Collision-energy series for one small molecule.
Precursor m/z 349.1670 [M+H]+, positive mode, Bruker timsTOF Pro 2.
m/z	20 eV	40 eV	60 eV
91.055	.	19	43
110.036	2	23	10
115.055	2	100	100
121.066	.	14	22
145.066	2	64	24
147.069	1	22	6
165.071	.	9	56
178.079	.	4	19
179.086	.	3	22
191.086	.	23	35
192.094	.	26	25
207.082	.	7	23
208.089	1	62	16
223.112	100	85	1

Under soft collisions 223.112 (C16H15O+) leads; under hard collisions 115.055 (C9H7+) leads.
{"fragments": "223.112 C16H15O+; 207.082 C15H11O+; 192.094 C15H12+; 191.086 C15H11+; 179.086 C14H11+; 178.079 C14H10+; 165.071 C13H9+; 147.069 C7H7N4+", "formula": "C20H20N4O2", "smiles": "c12cc(OC)ccc1CC(c1ccccc1)N(C(=O)c1n[nH]nc1C)C2"}
